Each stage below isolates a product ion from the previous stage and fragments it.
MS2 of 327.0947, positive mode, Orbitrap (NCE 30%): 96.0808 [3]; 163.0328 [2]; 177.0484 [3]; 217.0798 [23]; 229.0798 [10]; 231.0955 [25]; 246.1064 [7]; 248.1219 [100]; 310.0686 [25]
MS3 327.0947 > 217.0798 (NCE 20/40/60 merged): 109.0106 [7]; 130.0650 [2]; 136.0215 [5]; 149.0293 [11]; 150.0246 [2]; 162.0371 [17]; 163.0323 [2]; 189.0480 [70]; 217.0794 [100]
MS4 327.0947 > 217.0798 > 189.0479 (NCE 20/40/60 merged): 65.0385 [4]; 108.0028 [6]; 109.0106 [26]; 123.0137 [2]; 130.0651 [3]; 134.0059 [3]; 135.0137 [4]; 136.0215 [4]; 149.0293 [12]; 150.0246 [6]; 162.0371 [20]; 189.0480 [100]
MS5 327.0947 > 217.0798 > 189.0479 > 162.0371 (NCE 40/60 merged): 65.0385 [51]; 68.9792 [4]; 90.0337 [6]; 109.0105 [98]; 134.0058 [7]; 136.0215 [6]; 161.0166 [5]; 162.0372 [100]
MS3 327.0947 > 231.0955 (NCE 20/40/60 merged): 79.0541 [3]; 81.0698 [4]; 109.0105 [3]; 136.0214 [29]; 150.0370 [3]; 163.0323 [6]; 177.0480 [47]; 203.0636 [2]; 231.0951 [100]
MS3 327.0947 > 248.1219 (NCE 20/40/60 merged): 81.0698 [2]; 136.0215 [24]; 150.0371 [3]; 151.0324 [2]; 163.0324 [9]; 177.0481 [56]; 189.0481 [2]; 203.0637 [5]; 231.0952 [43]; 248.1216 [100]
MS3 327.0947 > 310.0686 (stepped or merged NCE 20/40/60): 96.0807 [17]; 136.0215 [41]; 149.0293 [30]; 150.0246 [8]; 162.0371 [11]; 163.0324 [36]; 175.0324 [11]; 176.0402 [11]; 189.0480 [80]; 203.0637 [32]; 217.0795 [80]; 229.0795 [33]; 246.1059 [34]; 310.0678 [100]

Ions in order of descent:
C13H19N4O2S2+ -(CH6N2O2S)-> C12H13N2S+ -(C2H4)-> C10H9N2S+ -(CHN)-> C9H8NS+
C13H19N4O2S2+ -(H4N2O2S)-> C13H15N2S+
C13H19N4O2S2+ -(HNO2S)-> C13H18N3S+
C13H19N4O2S2+ -(H3N)-> C13H16N3O2S2+
{"adduct": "[M+H]+", "formula": "C13H18N4O2S2", "smiles": "NS(=O)(=O)NCC1CCCN(c2nc3ccccc3s2)C1"}
